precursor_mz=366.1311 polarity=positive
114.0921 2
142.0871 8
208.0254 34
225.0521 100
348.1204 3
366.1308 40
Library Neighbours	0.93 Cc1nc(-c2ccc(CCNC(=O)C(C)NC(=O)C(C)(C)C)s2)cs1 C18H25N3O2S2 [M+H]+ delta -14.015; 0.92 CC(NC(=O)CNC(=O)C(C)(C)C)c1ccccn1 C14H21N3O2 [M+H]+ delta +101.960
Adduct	[M+H]+
Formula	C17H23N3O2S2
Smiles	Cc1nc(-c2ccc(CCNC(=O)CNC(=O)C(C)(C)C)s2)cs1
Instrument	Bruker timsTOF Pro 2
Collision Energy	20 eV
Ccs	179.0
